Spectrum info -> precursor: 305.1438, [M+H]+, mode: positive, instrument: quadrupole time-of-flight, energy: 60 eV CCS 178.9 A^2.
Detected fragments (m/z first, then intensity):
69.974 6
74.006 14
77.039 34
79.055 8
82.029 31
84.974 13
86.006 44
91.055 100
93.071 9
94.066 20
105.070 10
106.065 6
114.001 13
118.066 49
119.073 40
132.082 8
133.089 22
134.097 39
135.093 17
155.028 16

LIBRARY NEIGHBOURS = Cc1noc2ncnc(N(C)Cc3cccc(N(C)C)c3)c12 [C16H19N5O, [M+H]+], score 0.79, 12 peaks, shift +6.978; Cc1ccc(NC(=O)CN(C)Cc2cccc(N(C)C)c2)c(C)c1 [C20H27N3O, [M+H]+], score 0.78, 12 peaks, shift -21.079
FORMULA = C15H20N4OS
SMILES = CNc1snc(C)c1C(=O)NCc1cccc(N(C)C)c1
